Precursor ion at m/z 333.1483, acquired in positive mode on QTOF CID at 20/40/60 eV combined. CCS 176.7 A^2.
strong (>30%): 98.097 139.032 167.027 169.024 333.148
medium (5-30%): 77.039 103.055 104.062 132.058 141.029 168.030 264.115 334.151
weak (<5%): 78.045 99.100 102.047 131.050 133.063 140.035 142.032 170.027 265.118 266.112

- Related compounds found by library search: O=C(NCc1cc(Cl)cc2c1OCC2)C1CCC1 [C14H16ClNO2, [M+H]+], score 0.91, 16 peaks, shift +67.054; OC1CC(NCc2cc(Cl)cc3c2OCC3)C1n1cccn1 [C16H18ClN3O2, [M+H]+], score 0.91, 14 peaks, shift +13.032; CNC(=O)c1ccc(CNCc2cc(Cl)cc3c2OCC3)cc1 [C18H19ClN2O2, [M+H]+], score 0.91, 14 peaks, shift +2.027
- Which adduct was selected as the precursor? [M+H]+
- Formulas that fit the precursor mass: C17H21ClN4O (+1.9 ppm), C10H18ClFN10 (+6.6 ppm), C16H22F2O5 (-7.5 ppm); 56 CHNOPSFCl formulas within 10 ppm
- Chemical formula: C17H21ClN4O
- Assigned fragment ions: 167.027 C9H8ClO+, 139.032 C8H8Cl+, 103.055 C8H7+, 98.097 C6H12N+, 77.039 C6H5+
- Which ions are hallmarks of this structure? 77.039 = phenyl
- Common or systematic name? 1-[(5-chloro-2,3-dihydro-1-benzofuran-7-yl)methyl]-4-[(1H-1,2,3-triazol-1-yl)methyl]piperidine
- Output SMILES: c12c(cc(Cl)cc1CN1CCC(Cn3ccnn3)CC1)CCO2
